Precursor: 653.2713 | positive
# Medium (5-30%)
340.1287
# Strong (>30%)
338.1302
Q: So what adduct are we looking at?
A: [2M+Na]+
Q: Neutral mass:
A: 315.1405
Q: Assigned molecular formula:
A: C17H21N3OS
Q: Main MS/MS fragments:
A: 338.1302 C17H21N3NaOS+
Q: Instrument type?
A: Bruker timsTOF Pro 2
Q: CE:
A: 20 eV
Q: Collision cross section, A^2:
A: 243.7
